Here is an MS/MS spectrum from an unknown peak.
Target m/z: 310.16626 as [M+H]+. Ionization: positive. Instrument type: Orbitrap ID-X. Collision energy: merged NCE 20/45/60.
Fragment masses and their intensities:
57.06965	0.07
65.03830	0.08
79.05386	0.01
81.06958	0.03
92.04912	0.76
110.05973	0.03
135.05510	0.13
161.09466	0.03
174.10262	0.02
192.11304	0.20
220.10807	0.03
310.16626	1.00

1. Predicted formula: C17H19N5O
2. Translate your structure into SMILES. c1ccncc1CNC(=O)c1cc(C(C)(C)C)n2nccc2n1
3. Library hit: 7-TERT-BUTYL-N-[(PYRIDIN-3-YL)METHYL]PYRAZOLO[1,5-A]PYRIMIDINE-5-CARBOXAMIDE
